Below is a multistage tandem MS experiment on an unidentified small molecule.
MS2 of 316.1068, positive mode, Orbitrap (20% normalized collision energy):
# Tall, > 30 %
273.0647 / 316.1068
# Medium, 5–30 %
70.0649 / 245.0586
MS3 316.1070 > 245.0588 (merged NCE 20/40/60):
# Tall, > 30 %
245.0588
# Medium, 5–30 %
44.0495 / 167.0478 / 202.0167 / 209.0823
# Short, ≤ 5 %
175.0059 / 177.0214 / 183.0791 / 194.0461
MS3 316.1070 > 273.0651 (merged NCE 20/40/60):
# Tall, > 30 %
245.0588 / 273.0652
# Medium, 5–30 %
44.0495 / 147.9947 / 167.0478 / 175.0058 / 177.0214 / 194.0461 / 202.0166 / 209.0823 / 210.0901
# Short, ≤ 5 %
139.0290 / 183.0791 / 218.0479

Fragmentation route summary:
C14H15ClN7+ -(C2H5N)-> C12H10ClN6+
1. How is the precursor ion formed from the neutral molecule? [M+H]+
2. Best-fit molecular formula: C14H14ClN7
3. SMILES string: N1CCN(c2ncnc3c2nnn3-c2ccc(Cl)cc2)CC1
